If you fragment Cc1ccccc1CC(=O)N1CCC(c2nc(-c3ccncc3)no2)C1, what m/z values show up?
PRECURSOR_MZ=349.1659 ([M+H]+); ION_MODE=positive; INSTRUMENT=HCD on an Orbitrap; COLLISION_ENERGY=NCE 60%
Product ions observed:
+++ (> 30 %) at m/z 121.039 [C6H5N2O+].
++ (5–30 %) at m/z 70.065 [C4H8N+], 105.044 [C6H5N2+], 105.069 [C8H9+], 120.055 [C6H6N3+], 161.058 [C8H7N3O+], 174.066 [C9H8N3O+], 349.166 [C20H21N4O2+].
+ (≤ 5 %) at m/z 98.060 [C5H8NO+], 188.082 [C10H10N3O+], 208.112, 217.108 [C11H13N4O+].
